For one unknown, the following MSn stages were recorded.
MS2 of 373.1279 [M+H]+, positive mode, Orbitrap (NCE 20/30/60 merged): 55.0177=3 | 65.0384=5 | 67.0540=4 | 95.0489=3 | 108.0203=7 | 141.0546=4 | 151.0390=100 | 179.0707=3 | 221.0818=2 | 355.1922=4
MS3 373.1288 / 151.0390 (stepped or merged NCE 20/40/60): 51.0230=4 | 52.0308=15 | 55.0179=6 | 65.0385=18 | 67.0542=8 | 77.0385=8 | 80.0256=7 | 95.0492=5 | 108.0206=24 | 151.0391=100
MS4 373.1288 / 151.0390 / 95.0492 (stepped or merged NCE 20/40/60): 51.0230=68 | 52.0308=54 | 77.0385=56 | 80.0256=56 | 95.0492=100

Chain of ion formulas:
C20H21O7+, minus C12H14O4 gives C8H7O3+, minus C2O2 gives C6H7O+
Deduce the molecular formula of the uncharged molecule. C20H20O7
Name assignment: [3-(4-hydroxy-3-methoxybenzoyl)-2,3-dimethyloxiran-2-yl]-(4-hydroxy-3-methoxyphenyl)methanone
Predicted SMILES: c1c(C(=O)C2(C)OC2(C)C(=O)c2ccc(O)c(OC)c2)ccc(O)c1OC
